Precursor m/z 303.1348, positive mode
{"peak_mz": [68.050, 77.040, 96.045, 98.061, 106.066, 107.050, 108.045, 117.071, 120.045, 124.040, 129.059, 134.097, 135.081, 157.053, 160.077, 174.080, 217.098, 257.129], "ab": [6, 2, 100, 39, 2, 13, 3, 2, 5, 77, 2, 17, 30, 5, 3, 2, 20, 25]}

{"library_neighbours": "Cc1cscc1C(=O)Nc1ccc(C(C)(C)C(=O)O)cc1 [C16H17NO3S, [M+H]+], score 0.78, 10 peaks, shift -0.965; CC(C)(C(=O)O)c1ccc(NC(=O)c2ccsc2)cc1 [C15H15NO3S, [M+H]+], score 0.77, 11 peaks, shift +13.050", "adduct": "[M+H]+", "formula": "C16H18N2O4", "groups": "carboxylic acid, amide, benzene ring", "smiles": "Cc1nc(C)c(C(=O)Nc2ccc(C(C)(C)C(=O)O)cc2)o1", "instrument": "Bruker timsTOF Pro 2", "collision_energy": "40 eV", "ccs": "179.5"}
